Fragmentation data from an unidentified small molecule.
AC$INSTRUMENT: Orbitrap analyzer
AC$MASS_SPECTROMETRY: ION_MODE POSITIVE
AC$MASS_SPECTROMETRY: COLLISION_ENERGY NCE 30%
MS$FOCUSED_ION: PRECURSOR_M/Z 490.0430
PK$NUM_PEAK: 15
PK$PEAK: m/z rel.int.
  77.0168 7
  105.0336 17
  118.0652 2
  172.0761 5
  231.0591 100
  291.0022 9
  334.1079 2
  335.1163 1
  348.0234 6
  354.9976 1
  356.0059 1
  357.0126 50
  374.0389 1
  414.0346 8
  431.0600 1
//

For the [M+H]+ case the neutral comes to 490.0430 - 1.0073 = 489.0357 Da.
Allowing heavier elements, C21H20BrN3O4S fits at -0.1 ppm (RDBE 13).
Assign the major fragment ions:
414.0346 C20H17BrNO4+, loss of CH4N2S
357.0126 C18H14BrO3+, loss of C3H7N3OS
231.0591 C12H11N2OS+, loss of C9H10BrNO3
172.0761 C11H10NO+, loss of C10H11BrN2O3S
77.0168 CH5N2S+, loss of C20H16BrNO4
Annotated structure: 2-[4-(5-acetyl-6-phenyl-2-thioxo-1,2,3,4-tetrahydro-4-pyrimidinyl)-2-bromo-6-methoxyphenoxy]acetamide (C21H20BrN3O4S), COc1cc(C2NC(=S)NC(c3ccccc3)=C2C(C)=O)cc(Br)c1OCC(N)=O
